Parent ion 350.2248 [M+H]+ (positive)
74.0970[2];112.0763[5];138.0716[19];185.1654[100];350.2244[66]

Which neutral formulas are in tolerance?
C20H32NO2P (+1.3 ppm), C19H28FN3O2 (+2.8 ppm), C9H26F3N9O2 (+3.9 ppm), C22H27N3O (+6.0 ppm), C14H31N5O3S (+7.9 ppm); 22 CHNOPSFCl formulas within 10 ppm
Neutral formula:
C19H28FN3O2
For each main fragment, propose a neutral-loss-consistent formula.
185.1654 C10H21N2O+, 138.0716 C8H9FN+, 112.0763 C6H10NO+
Precursor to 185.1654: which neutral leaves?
C9H8FNO
Structural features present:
amide, aniline nitrogen, benzene ring, piperidine, aryl fluoride
Which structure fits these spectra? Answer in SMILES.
c1c(NCC(=O)N2CCC(C(=O)N(C)C(C)C)CC2)ccc(F)c1C
Instrument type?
Bruker timsTOF Pro 2
Which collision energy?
20 eV
Collision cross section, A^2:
186.0
